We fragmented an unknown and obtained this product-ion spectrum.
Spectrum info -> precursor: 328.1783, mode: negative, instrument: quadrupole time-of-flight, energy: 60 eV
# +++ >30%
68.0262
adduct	[M-H]-
formula	C17H23N5O2
smiles	CCC(C)NC(=O)c1ccc(CNC(=O)CCn2cncn2)cc1
